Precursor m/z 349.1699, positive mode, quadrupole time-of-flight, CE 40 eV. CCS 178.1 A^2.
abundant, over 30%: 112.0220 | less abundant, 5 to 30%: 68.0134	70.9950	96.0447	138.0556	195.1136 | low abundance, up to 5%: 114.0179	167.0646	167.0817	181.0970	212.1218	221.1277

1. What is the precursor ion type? [M+H]+
2. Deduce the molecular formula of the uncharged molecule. C17H24N4O2S
3. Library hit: 1-(3-ethyl-5-methyl-1,2-oxazole-4-carbonyl)-4-[(2-methyl-1,3-thiazol-4-yl)methyl]-1,4-diazepane
4. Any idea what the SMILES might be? CCc1noc(C)c1C(=O)N1CCCN(Cc2csc(C)n2)CC1
